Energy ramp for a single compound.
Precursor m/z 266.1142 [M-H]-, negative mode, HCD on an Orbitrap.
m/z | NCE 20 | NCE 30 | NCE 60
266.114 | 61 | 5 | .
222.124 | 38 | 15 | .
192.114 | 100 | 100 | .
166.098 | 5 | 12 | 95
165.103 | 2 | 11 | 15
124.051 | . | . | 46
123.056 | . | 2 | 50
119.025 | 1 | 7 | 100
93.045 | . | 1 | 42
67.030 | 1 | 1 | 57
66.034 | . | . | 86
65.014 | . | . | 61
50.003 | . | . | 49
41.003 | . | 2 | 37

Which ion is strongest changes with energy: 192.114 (C10H14N3O-) at the low end, 119.025 (C6H3N2O-) at the high end.
For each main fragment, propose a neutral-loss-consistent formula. 222.124 C11H16N3O2-, 192.114 C10H14N3O-, 166.098 C8H12N3O-, 124.051 C5H6N3O-, 123.056 C6H7N2O-, 119.025 C6H3N2O-, 93.045 C5H5N2-, 67.030 C3H3N2-
Formula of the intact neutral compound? C12H17N3O4
Inferred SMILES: N(CCC)(CC(=O)O)C(=O)c1cnc2n1CCOC2
